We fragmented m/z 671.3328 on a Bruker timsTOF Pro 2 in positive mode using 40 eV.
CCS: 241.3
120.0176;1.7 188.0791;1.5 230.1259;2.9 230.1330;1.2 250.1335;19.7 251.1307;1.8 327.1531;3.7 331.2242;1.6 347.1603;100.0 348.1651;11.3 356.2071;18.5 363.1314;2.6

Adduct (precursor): [2M+Na]+
How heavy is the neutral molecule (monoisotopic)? 324.1710
Molecular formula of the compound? C14H21FN6O2
Ion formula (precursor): C28H42F2N12NaO4+
Predicted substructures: tertiary amine; pyrrolidine
Proposed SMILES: Cc1cc(CN2CC(F)CC2CN(C)Cc2nc(=O)[nH][nH]2)on1
